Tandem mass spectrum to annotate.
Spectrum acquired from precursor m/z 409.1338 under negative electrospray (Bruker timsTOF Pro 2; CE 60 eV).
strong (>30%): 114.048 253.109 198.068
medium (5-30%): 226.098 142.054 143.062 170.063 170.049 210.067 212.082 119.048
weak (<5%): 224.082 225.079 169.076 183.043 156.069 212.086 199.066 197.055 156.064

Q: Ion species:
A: [M-H]-
Q: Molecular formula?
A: C21H22N4O3S
Q: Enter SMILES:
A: O=C(c1c[nH]nc1-c1ccccc1)N1CCN(S(=O)(=O)Cc2ccccc2)CC1
